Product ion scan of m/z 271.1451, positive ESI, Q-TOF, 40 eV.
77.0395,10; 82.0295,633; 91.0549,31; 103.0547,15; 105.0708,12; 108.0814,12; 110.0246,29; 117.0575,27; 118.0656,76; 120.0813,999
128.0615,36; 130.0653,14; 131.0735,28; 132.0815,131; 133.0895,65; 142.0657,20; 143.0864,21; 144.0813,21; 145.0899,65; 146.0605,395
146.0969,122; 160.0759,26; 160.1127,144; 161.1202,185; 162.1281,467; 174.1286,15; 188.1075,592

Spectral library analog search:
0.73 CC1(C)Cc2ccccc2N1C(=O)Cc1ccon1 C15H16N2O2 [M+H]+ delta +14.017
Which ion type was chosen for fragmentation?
[M+H]+
MONOISOTOPIC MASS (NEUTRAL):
270.1368
Give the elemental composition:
C16H18N2O2
In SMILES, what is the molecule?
Cc1cccc2c1N(C(=O)Cc1ccon1)CCCC2
